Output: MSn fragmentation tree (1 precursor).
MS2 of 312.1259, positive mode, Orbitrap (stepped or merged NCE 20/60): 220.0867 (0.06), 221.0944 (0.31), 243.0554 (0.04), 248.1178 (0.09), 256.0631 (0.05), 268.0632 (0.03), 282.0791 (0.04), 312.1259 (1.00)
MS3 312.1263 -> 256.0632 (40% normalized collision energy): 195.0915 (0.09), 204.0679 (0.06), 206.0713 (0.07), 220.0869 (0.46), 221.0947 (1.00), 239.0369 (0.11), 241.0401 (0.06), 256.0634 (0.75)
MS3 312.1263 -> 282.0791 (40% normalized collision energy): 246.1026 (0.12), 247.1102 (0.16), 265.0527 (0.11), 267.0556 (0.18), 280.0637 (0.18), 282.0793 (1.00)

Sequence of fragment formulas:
C18H19ClN3+ -(C4H8)-> C14H11ClN3+
C18H19ClN3+ -(C2H6)-> C16H13ClN3+
ADDUCT: [M+H]+
FORMULA: C18H18ClN3
SMILES: CCC1CCc2nc(N)c(C#N)c(-c3ccccc3Cl)c2C1
